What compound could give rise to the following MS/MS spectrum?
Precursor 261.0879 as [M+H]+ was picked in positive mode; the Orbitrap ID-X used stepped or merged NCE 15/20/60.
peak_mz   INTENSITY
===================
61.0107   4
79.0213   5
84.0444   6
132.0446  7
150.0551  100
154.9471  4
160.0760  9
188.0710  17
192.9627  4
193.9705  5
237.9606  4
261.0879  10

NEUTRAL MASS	260.0797
PRECURSOR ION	C13H13N2O4+
FRAGMENTS	188.0710 C11H10NO2+, 160.0760 C10H10NO+, 150.0551 C8H8NO2+, 132.0446 C8H6NO+, 84.0444 C4H6NO+
FORMULA	C13H12N2O4
RDBE	9
GROUPS	lactam, imide, phenol, benzene ring
SMILES	O=C1CCC(N2Cc3cc(O)ccc3C2=O)C(=O)N1
